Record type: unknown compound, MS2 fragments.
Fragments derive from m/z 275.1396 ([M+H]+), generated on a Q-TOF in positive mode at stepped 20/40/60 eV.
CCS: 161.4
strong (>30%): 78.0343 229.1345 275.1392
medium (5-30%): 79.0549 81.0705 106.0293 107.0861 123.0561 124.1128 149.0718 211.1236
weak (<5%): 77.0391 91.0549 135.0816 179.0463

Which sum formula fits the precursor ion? C15H19N2O3+
Which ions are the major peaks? 229.1345 C14H17N2O+; 149.0718 C8H9N2O+; 124.1128 C8H14N+; 123.0561 C6H7N2O+; 107.0861 C8H11+; 106.0293 C6H4NO+; 79.0549 C6H7+; 78.0343 C5H4N+
Fragment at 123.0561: C6H7N2O+
Molecular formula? C15H18N2O3
Please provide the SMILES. O=C(O)C1CC2CCCCC2N1C(=O)c1ccccn1
Which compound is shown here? 1-(pyridine-2-carbonyl)-octahydro-1H-indole-2-carboxylic acid
